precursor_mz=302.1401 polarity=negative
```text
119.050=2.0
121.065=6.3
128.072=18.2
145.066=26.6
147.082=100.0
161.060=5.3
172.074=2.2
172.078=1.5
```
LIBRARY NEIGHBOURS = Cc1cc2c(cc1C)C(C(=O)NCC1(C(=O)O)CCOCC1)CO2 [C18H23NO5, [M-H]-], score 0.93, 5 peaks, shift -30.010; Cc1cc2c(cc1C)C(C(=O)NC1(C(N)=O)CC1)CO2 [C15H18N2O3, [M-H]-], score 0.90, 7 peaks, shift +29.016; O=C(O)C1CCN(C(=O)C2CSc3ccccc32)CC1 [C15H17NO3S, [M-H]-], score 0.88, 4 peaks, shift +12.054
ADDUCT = [M-H]-
CANDIDATE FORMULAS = C8H23FN5O4P (+0.7 ppm), C17H21NO4 (+1.0 ppm), C12H24F3NO2S (-2.0 ppm), C10H18FN7O3 (+6.1 ppm), C7H20ClF2N9 (-8.1 ppm); 23 CHNOPSFCl formulas within 10 ppm
FORMULA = C17H21NO4
FRAGMENTS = 161.060 C10H9O2-, 147.082 C10H11O-, 145.066 C10H9O-, 128.072 C6H10NO2-, 121.065 C8H9O-
SMILES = Cc1cc2c(cc1C)C(C(=O)NC1(CC(=O)O)CCC1)CO2
INSTRUMENT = Bruker timsTOF Pro 2
COLLISION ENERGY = 60 eV
CCS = 176.3
